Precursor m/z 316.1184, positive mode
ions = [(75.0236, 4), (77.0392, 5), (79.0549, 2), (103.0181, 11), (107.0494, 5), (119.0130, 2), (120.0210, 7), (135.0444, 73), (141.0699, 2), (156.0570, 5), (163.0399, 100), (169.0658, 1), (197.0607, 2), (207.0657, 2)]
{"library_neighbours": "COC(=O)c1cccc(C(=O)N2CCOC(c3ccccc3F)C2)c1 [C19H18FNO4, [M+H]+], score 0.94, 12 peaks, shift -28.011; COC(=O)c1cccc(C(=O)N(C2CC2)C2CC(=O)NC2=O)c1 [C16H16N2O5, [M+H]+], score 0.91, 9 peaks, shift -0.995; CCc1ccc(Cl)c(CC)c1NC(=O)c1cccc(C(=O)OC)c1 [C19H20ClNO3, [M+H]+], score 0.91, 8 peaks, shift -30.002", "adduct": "[M+H]+", "candidate_formulas": "C13H13F4N5 (+1.3 ppm), C17H17NO5 (+1.4 ppm), C12H26ClNO2S2 (+5.6 ppm); 47 CHNOPSFCl formulas within 10 ppm", "formula": "C17H17NO5", "fragments": "163.0399 C9H7O3+; 135.0444 C8H7O2+; 103.0181 C7H3O+", "smiles": "COC(=O)c1cccc(C(=O)N2CCOC(c3ccco3)C2)c1", "instrument": "Bruker timsTOF Pro 2", "collision_energy": "40 eV", "ccs": "172.3"}
